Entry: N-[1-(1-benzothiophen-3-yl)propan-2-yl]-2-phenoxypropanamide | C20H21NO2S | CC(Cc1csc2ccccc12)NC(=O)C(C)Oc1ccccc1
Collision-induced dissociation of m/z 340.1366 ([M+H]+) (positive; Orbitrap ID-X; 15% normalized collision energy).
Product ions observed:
44.049 14 C2H6N+
121.065 24 C8H9O+
164.107 3 C10H14NO+
166.086 37 C9H12NO2+
175.058 100 C11H11S+
192.102 57 C11H14NO2+
246.095 3 C14H16NOS+
340.136 40 C20H22NO2S+
